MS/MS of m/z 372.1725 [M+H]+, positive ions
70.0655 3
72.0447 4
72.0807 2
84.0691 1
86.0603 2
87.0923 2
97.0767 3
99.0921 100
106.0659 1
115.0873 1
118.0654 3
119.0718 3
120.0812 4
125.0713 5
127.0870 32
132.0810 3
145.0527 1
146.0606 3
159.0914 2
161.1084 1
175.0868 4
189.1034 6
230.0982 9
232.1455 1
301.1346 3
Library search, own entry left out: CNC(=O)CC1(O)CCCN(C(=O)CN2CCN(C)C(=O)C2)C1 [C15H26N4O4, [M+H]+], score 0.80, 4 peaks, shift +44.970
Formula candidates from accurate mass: C20H22FN3O3 (+1.9 ppm), C23H21N3O2 (+5.0 ppm), C13H27F2N5OS2 (+7.3 ppm); 71 CHNOPSFCl formulas within 10 ppm
Neutral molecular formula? C20H22FN3O3
Note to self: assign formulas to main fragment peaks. 230.0982 C14H13FNO+; 175.0868 C10H11N2O+; 127.0870 C6H11N2O+; 125.0713 C6H9N2O+; 120.0812 C8H10N+; 99.0921 C5H11N2+; 97.0767 C5H9N2+; 72.0447 C3H6NO+
Enter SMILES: CN1CCN(CC(=O)Nc2cccc(COc3cccc(F)c3)c2)CC1=O
Instrument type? Bruker timsTOF Pro 2
Which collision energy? 40 eV
Collision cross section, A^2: 183.6
